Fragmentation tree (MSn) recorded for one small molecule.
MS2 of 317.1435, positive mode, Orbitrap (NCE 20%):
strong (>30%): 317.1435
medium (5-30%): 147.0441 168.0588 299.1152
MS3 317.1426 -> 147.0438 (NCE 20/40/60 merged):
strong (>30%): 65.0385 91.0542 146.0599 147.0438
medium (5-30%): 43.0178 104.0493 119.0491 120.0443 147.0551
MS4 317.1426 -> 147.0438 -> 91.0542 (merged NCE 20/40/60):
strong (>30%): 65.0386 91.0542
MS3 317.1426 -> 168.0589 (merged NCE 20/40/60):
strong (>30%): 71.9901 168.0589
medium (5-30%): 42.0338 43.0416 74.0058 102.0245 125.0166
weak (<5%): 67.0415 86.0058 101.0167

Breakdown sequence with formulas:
C16H21N4OS+ -(C9H11NO)-> C7H10N3S+
What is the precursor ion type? [M+H]+
MolecularFormula: C16H20N4OS
Which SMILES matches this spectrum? COc1ccccc1N1CCN(c2nnc(C3CC3)s2)CC1
